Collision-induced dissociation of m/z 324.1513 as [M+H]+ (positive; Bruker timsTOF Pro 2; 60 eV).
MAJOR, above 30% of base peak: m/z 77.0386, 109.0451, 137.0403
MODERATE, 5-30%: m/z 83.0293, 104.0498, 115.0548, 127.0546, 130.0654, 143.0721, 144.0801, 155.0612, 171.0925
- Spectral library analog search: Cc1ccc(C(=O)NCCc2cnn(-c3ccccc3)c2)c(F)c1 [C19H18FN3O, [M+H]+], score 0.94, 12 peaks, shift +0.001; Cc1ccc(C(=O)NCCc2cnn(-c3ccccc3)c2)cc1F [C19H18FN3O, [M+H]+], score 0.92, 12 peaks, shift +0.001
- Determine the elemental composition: C19H18FN3O
- Write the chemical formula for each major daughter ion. 144.0801 C10H10N+, 143.0721 C10H9N+, 137.0403 C8H6FO+, 130.0654 C9H8N+, 109.0451 C7H6F+, 104.0498 C7H6N+, 77.0386 C6H5+
- 2D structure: Cc1cccc(C(=O)NCCc2cnn(-c3ccccc3)c2)c1F
